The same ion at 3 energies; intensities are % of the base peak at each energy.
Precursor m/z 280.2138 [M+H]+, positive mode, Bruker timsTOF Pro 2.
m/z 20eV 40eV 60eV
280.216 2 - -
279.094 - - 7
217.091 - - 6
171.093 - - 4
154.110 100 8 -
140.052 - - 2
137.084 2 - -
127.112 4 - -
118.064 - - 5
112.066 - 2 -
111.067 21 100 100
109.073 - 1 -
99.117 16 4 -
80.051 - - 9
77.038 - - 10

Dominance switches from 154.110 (C6H12N5+) to 111.067 (C4H7N4+) across the collision energy range.
FRAGMENTS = 154.110 C6H12N5+; 111.067 C4H7N4+; 99.117 C7H15+
FORMULA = C14H25N5O
SMILES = CCCC(CCC)C(=O)NC(C)c1nnnn1C1CC1
